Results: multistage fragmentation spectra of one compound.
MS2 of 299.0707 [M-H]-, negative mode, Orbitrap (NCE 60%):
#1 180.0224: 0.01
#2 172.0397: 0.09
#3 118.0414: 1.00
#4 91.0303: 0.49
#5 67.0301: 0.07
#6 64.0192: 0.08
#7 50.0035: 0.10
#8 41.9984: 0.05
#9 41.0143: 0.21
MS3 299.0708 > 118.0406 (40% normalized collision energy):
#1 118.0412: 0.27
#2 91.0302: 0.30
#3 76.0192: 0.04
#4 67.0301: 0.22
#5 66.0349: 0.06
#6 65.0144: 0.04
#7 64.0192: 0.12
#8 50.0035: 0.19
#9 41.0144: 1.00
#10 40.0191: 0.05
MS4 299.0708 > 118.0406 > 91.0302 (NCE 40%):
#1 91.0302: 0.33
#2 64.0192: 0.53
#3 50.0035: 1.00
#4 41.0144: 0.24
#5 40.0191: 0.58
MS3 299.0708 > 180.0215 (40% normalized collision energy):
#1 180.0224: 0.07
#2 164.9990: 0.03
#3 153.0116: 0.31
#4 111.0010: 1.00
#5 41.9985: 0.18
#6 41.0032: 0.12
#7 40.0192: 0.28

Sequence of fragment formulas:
C15H12ClN4O- -(C9H8ClNO)-> C6H4N3- -(CHN)-> C5H3N2-
C15H12ClN4O- -(C6H5N3)-> C9H7ClNO-
{"formula": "C15H13ClN4O", "smiles": "CC(NC(=O)c1ccc(Cl)cc1)c1nnc2ccccn12"}
